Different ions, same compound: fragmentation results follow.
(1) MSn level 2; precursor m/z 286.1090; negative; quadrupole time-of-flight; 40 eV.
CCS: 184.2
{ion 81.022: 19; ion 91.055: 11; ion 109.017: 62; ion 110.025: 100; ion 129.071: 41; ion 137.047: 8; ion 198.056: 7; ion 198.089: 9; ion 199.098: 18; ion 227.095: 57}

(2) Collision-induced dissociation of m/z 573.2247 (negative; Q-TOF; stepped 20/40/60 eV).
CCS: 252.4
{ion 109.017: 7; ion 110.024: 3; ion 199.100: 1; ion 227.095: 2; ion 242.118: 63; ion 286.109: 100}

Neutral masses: 287.1163 from 286.1090 as [M-H]-, 287.1160 from 573.2247 as [2M-H]-.
1. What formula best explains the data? C16H17NO4
2. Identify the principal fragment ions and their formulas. from the [M-H]- precursor, 227.095 C14H13NO2-; 129.071 C10H9-; 110.025 C5H4NO2-; 109.017 C5H3NO2-; 81.022 C4H3NO-
3. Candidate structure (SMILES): Cc1cccc(C(C)(C)NC(=O)c2cc(C(=O)O)co2)c1
